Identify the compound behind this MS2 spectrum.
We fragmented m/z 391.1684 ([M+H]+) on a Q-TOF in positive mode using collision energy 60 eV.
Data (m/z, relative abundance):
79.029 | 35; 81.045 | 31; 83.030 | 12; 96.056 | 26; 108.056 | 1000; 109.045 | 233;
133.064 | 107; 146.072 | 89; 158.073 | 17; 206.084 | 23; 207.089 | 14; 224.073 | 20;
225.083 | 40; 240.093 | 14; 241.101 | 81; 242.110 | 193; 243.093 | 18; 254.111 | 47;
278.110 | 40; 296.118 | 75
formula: C21H19FN6O
groups: amide; aniline nitrogen; benzene ring; imidazole; pyrimidine; aryl fluoride
smiles: O=C(CCNc1ncccn1)Nc1ccc2[nH]c(Cc3ccccc3F)nc2c1
